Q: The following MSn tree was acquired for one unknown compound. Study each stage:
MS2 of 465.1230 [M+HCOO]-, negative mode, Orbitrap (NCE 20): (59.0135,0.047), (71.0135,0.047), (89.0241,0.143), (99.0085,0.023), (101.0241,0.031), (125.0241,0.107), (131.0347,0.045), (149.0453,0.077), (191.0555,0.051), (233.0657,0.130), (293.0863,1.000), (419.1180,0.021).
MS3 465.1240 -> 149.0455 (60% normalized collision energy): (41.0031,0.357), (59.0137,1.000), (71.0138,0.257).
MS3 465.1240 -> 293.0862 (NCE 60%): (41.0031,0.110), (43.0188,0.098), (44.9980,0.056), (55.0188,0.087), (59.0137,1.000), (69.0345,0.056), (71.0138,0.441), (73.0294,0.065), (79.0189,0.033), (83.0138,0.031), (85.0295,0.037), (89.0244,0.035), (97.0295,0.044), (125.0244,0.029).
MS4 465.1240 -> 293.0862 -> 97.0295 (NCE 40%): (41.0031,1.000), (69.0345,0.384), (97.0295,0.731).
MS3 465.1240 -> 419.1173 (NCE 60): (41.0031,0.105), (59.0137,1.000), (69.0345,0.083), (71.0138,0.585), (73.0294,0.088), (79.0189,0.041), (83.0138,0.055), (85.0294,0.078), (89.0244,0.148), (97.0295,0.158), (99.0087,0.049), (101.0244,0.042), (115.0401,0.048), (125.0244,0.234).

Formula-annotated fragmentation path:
C18H25O14- -(C13H16O9)-> C5H9O5-
C18H25O14- -(C7H8O5)-> C11H17O9- -(C6H12O7)-> C5H5O2-
C18H25O14- -(CH2O2)-> C17H23O12-
Molecular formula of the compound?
C17H24O12
SMILES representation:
Cc1occc(=O)c1OC1OC(COC2OCC(O)(CO)C2O)C(O)C(O)C1O
